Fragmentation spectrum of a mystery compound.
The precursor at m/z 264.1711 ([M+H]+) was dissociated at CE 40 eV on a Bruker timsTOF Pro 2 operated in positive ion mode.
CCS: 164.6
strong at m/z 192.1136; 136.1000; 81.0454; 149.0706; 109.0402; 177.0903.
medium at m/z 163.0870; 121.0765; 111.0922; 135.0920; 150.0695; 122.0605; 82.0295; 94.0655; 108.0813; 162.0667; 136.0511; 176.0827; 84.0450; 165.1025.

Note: [M+H]+ assumed; M = 264.1711 - 1.0073 = 263.1638 Da.
For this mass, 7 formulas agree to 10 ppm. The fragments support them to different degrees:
C7H21N9S -0.9 ppm, 21%
C14H21N3O2 +1.7 ppm, 97%
C9H22ClN7 +4.9 ppm, 50%
C7H18FN9O +7.6 ppm, 80%
The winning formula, C14H21N3O2, shows a +1.7 ppm deviation and RDBE 6.
Can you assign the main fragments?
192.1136 C10H14N3O+, loss of C4H8O
163.0870 C9H11N2O+, loss of C5H11NO
149.0706 C8H9N2O+, loss of C6H13NO
136.1000 C8H12N2+, loss of C6H10NO2
135.0920 C8H11N2+, loss of C6H11NO2
121.0765 C7H9N2+, loss of C7H13NO2
109.0402 C5H5N2O+, loss of C9H17NO
82.0295 C4H4NO+, loss of C10H18N2O
81.0454 C4H5N2+, loss of C10H17NO2
Thus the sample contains 2-tert-butyl-5-[2-(methoxymethyl)azetidine-1-carbonyl]pyrimidine (C14H21N3O2), drawn as COCC1CCN1C(=O)c1cnc(C(C)(C)C)nc1.
